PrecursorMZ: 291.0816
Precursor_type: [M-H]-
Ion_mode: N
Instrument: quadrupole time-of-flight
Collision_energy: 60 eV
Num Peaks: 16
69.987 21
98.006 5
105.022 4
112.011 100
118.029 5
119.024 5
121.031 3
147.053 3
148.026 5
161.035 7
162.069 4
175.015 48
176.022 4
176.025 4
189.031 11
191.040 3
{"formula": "C14H16N2O3S", "smiles": "CCOc1cc(C(=O)Nc2nc(C)cs2)ccc1OC"}
